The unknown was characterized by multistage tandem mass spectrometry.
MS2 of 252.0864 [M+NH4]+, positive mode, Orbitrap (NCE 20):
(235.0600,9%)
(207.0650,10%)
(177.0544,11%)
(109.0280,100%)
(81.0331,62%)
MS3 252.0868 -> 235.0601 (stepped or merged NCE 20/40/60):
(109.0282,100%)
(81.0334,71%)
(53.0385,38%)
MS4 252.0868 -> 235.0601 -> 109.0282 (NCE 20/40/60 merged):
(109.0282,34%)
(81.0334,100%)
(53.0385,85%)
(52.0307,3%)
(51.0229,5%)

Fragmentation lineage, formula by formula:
C12H14NO5+ -(H3N)-> C12H11O5+ -(C6H6O3)-> C6H5O2+
Formula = C12H10O5
Smiles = O=Cc1ccc(COCc2ccc(C=O)o2)o1
Name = Cirsiumaldehyde
